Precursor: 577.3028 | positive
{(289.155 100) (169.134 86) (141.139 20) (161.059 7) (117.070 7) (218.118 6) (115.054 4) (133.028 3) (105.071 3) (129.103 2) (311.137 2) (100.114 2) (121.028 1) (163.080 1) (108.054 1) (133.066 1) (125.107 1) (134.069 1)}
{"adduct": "[2M+H]+", "formula": "C16H20N2O3", "fragments": "289.155 C16H21N2O3+; 218.118 C13H16NO2+; 161.059 C10H9O2+; 117.070 C9H9+; 115.054 C9H7+", "smiles": "CC1C(=O)N(C)CCN1C(=O)c1ccccc1OC1CC1", "instrument": "Bruker timsTOF Pro 2", "collision_energy": "20/40/60 eV combined", "ccs": "231.1"}
